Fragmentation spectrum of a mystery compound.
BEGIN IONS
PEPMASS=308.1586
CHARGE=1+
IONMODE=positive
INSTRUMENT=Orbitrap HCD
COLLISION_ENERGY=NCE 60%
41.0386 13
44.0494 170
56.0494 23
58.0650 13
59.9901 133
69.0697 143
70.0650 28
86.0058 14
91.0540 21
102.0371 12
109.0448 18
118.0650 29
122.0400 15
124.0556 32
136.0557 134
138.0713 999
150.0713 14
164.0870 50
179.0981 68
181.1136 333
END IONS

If [M+H]+ is correct, the neutral compound is 308.1586 - 1.0073 = 307.1513 Da.
Mass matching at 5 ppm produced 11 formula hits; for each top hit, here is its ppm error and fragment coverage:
C14H24F2NO2P +0.2 ppm, 82%
C16H22FN3S -1.7 ppm, 100%
C13H20F3N3O2 +1.8 ppm, 79%
C18H23ClFN +3.3 ppm, 75%
C11H25N5OS2 +4.1 ppm, 24%
The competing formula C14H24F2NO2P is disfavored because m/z 59.9901, explained by C16H22FN3S as CH2NS+, is not a subformula ion of it.
C16H22FN3S (-1.7 ppm, RDBE 7) gives the best fit to the product ions.
Diagnostic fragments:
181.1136 C10H14FN2+, loss of C6H9NS
179.0981 C10H12FN2+, loss of C6H11NS
138.0713 C8H9FN+, loss of C8H14N2S
136.0557 C8H7FN+, loss of C8H16N2S
69.0697 C5H9+, loss of C11H14FN3S
59.9901 CH2NS+, loss of C15H21FN2
44.0494 C2H6N+, loss of C14H17FN2S
Fragments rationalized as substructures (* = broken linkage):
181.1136 *N1CCN(c2ccc(F)cc2)CC1
179.0981 *N1CCN(c2ccc(F)cc2)CC1
69.0697 *C1CCCC1
The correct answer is N-cyclopentyl-4-(4-fluorophenyl)piperazine-1-carbothioamide, C16H22FN3S, SMILES Fc1ccc(N2CCN(C(=S)NC3CCCC3)CC2)cc1.
